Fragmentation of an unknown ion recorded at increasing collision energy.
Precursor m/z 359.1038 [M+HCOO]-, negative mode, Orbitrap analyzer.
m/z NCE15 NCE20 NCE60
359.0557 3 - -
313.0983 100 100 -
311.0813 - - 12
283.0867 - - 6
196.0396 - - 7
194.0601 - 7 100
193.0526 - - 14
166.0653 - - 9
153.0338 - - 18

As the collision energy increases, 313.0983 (C20H13N2O2-) gives way to 194.0601 (C13H8NO-) as the dominant ion.
Fragments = 313.0983 C20H13N2O2-, 194.0601 C13H8NO-
Formula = C20H14N2O2
Smiles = O=C(Nc1ccccc1)c1ccc2noc(-c3ccccc3)c2c1
Name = N,3-diphenyl-2,1-benzoxazole-5-carboxamide
